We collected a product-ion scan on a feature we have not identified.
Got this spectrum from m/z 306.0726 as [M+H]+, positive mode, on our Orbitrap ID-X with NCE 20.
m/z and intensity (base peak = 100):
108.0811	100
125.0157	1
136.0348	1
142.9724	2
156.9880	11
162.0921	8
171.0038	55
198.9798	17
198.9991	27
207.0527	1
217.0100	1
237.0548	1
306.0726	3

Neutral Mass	305.0641
Precursor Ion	C16H17ClNOS+
Fragments	198.9991 C9H8ClOS+; 171.0038 C8H8ClS+; 108.0811 C7H10N+
Formula	C16H16ClNOS
Rdbe	9
Groups	amide; thioether; benzene ring; aryl chloride
Smiles	Cc1ccc(NC(=O)CCSc2ccc(Cl)cc2)cc1
Name	3-[(4-chlorophenyl)sulfanyl]-N-(4-methylphenyl)propanamide
